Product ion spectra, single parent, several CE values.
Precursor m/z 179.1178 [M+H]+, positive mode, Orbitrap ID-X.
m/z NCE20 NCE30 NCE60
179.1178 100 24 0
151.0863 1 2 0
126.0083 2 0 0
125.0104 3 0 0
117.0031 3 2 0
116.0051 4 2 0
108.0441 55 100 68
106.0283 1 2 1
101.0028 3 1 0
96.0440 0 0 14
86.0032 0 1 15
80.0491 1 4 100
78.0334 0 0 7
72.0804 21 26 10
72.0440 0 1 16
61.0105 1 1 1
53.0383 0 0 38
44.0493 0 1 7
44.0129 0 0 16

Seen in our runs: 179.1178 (C10H15N2O+) tops the low-energy scan, 80.0491 (C5H6N+) tops the high-energy scan.
What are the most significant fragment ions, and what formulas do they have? 108.0441 C6H6NO+, 86.0032 C6N+, 80.0491 C5H6N+, 72.0804 C4H10N+, 72.0440 C3H6NO+, 53.0383 C4H5+. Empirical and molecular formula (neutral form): C10H14N2O. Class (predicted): Organoheterocyclic compounds > Pyridines and derivatives > Pyridinecarboxylic acids and derivatives. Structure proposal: CCN(CC)C(=O)c1cccnc1. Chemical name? Nikethamide.
